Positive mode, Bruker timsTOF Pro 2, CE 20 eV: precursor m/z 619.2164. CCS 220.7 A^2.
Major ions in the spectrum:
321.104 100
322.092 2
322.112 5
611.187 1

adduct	[2M+Na]+
neutral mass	298.1140
formula	C11H17F3N2O4
